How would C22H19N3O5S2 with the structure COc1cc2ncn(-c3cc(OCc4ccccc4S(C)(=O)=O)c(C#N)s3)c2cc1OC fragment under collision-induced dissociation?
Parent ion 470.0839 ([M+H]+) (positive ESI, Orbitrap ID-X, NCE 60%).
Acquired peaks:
#1 107.0491: 29 (C7H7O+)
#2 163.0502: 9 (C8H7N2O2+)
#3 169.0320: 100 (C8H9O2S+)
#4 177.0661: 10 (C9H9N2O2+)
#5 178.0739: 21 (C9H10N2O2+)
#6 179.0819: 8 (C9H11N2O2+)
#7 183.0793: 21
#8 203.0818: 44
#9 214.0615: 15
#10 228.0772: 8
#11 229.0851: 13
#12 258.0335: 16
#13 286.0286: 43
#14 287.0365: 13
#15 301.0521: 45
#16 302.0599: 49
